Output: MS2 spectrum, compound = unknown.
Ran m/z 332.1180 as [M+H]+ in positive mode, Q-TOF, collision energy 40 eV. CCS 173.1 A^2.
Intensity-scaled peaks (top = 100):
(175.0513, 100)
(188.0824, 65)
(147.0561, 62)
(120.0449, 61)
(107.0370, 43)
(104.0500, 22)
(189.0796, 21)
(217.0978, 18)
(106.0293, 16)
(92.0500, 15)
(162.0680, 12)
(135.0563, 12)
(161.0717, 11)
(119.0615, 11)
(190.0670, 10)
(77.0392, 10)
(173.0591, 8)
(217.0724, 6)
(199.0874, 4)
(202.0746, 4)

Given [M+H]+, one obtains M = 332.1180 - 1.0073 = 331.1107 Da.
Elemental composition C15H17N5O2S (+1.3 ppm, RDBE 10), picked from 58 formulas within 10 ppm.
Main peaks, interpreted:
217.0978 C12H13N2O2+, loss of C3H5N3S
188.0824 C10H10N3O+, loss of C5H8N2OS
175.0513 C9H7N2O2+, loss of C6H11N3S
161.0717 C9H9N2O+, loss of C6H9N3OS
147.0561 C8H7N2O+, loss of C7H11N3OS
Substructures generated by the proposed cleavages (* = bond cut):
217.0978 *C(=O)c1cc(CC)nc2onc(CCC)c12
175.0513 *C(=O)c1cc(CC)nc2onc(*)c12
147.0561 *c1cc(CC)nc2onc(*)c12
The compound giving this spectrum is 6-ethyl-N-methyl-3-propyl-N-(1,3,4-thiadiazol-2-yl)-[1,2]oxazolo[5,4-b]pyridine-4-carboxamide, C15H17N5O2S, SMILES CCCc1noc2nc(CC)cc(C(=O)N(C)c3nncs3)c12.
